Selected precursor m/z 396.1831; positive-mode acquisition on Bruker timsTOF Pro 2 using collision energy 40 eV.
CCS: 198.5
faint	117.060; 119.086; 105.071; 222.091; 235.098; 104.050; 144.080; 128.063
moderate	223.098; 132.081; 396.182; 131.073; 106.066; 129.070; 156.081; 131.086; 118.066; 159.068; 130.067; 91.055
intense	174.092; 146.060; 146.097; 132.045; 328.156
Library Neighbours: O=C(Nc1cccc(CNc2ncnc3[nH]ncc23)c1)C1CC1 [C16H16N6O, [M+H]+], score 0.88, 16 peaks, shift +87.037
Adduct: [M+H]+
Formula: C24H21N5O
Fragments: 328.156 C20H18N5+, 223.098 C13H11N4+, 174.092 C11H12NO+, 146.097 C10H12N+, 146.060 C9H8NO+, 132.081 C9H10N+, 132.045 C8H6NO+, 131.073 C9H9N+
Smiles: O=C(Nc1cccc(CNc2nc(-c3ccncc3)nc3ccccc23)c1)C1CC1
